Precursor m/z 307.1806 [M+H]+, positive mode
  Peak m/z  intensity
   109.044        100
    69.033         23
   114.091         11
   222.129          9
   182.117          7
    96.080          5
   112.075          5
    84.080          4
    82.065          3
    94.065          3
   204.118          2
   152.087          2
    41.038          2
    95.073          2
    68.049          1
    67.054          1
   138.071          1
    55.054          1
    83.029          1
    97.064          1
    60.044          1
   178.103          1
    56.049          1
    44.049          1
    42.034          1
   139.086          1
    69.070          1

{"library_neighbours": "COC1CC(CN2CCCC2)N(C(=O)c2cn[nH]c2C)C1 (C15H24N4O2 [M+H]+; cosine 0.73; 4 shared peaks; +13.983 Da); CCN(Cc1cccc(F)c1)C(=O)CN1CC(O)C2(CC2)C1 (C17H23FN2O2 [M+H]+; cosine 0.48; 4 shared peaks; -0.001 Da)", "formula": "C17H23FN2O2", "fragments": "114.091 C6H12NO+; 109.044 C7H6F+; 69.033 C4H5O+", "diagnostic_ions": "109.044 = fluorobenzyl, 84.080 = tetrahydropyridinium (piperidine type)", "groups": "amide, alcohol, tertiary amine, benzene ring, piperidine, aryl fluoride", "smiles": "O=C(NC1CN(Cc2cccc(F)c2)CCC1CO)C1CC1", "instrument": "Orbitrap ID-X", "collision_energy": "NCE 60"}
